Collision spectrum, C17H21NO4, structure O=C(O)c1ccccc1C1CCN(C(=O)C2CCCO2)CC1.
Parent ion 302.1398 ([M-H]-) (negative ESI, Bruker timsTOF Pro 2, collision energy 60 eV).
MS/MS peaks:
{"mz": [83.0488, 84.0440, 91.0542, 94.0305, 110.0603, 113.0614, 122.0592, 140.0704],
 "intensity": [49, 93, 21, 22, 56, 81, 25, 100],
 "assignment": ["C5H7O-", "C4H6NO-", "C7H7-", "C5H4NO-", "C6H8NO-", "C6H9O2-", "C7H8NO-", "C7H10NO2-"]}
